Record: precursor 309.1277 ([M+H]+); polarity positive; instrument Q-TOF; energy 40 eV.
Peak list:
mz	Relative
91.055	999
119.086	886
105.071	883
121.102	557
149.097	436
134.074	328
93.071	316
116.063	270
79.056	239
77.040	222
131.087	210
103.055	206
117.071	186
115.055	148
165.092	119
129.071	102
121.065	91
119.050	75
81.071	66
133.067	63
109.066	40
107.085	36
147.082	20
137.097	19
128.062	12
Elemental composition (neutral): C15H20N2O3S
Candidate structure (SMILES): COc1c(C)cc(S(=O)(=O)n2nc(C)cc2C)c(C)c1C
